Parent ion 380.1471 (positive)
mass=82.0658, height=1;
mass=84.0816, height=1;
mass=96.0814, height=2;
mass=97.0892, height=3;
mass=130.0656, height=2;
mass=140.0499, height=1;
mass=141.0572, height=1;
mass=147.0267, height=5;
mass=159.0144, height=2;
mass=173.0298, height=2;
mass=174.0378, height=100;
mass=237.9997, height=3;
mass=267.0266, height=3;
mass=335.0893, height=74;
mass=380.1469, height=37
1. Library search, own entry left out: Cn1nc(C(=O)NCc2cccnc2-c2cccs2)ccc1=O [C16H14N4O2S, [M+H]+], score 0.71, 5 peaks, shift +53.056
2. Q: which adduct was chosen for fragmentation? [M+H]+
3. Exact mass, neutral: 379.1388
4. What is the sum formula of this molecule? C18H25N3O2S2
5. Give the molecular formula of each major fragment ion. 335.0893 C16H19N2O2S2+; 267.0266 C11H11N2O2S2+; 174.0378 C10H8NS+
6. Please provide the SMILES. CCNCC1CCN(S(=O)(=O)c2cccc(-c3nc(C)cs3)c2)CC1
7. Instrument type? Bruker timsTOF Pro 2
8. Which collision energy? stepped 20/40/60 eV
9. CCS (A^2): 187.5
